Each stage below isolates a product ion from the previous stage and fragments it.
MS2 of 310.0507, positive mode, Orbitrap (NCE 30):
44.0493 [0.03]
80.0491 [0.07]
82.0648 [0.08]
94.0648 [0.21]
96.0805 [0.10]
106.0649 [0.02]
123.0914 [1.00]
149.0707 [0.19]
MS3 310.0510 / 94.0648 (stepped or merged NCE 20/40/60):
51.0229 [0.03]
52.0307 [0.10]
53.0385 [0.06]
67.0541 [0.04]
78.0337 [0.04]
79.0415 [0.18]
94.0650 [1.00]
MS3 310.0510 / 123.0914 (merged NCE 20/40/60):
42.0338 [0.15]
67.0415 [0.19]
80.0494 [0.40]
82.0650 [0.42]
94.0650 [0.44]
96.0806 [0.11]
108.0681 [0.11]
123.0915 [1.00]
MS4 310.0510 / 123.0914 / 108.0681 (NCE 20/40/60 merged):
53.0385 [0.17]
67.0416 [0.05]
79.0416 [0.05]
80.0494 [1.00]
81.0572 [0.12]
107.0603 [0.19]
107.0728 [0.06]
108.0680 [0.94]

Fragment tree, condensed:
C14H14Cl2N3O+, minus C8H6Cl2N2O gives C6H8N+
C14H14Cl2N3O+, minus C7H3Cl2NO gives C7H11N2+, minus CH3 gives C6H8N2+
Adduct: [M+H-H2O]+
Formula: C14H15Cl2N3O2
Smiles: Cn1cccc1C(O)CNC(=O)Nc1ccc(Cl)c(Cl)c1
